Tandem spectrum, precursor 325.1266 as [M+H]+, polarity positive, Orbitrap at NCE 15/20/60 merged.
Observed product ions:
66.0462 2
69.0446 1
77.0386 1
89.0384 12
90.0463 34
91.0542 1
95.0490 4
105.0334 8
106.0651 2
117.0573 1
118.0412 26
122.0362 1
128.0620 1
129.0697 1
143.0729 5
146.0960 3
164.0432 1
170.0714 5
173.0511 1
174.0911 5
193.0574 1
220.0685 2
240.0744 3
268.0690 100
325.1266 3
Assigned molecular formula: C15H15F3N4O
Identify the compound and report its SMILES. Nc1cn(Cc2ccc(C(=O)NC3CC3)cc2)nc1C(F)(F)F
